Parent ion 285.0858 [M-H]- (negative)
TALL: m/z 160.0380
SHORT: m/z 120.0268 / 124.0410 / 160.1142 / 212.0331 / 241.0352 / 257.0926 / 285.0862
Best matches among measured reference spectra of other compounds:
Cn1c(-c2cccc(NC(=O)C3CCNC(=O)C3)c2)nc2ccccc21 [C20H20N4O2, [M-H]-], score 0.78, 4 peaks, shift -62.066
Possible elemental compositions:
C13H13F3N2O2 (+0.6 ppm), C9H20FN2O3PS (+5.1 ppm), C10H14N4O6 (+6.1 ppm); 39 CHNOPSFCl formulas within 10 ppm
Neutral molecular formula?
C13H13F3N2O2
Deduce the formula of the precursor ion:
C13H12F3N2O2-
Top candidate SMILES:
O=C1CC(C(=O)Nc2cccc(C(F)(F)F)c2)CCN1
MS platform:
Bruker timsTOF Pro 2
CE:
40 eV
CCS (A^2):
162.5
